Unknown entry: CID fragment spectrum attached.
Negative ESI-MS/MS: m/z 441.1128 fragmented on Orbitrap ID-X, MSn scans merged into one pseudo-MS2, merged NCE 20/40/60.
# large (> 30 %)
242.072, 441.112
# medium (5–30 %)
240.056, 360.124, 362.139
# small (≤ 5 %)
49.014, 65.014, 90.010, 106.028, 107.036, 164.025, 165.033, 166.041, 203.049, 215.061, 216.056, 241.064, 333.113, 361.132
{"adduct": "[M-H]-", "fragments": "362.139 C23H16N5-, 360.124 C23H14N5-", "formula": "C23H18N6O2S", "rdbe": "18", "class": "Diazines / Pyrimidines and pyrimidine derivatives", "smiles": "NS(=O)(=O)c1ccc(Nc2nc(-c3cccc(-c4ccccc4)c3)c3[nH]cnc3n2)cc1", "name": "CDK2 inhibitor 73"}
